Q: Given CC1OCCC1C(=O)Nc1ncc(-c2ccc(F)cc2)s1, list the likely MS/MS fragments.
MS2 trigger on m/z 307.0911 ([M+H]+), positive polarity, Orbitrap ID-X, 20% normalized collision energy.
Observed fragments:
113.0597 42
195.0388 273
221.0183 999
221.0557 43
307.0916 326
